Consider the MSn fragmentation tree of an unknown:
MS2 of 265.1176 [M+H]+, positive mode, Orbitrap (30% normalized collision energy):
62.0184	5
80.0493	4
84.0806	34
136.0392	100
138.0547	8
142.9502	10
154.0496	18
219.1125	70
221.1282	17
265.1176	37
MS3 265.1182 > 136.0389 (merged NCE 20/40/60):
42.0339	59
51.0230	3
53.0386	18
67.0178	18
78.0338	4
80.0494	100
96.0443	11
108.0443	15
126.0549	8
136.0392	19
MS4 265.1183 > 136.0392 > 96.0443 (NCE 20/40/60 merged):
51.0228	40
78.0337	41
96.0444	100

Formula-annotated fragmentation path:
C13H17N2O4+ -(C6H11NO2)-> C7H6NO2+ -(C2O)-> C5H6NO+
Predicted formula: C13H16N2O4. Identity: 1-(1-methyl-2-oxo-1,2-dihydropyridine-4-carbonyl)piperidine-2-carboxylic acid. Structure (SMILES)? Cn1ccc(C(=O)N2CCCCC2C(=O)O)cc1=O.
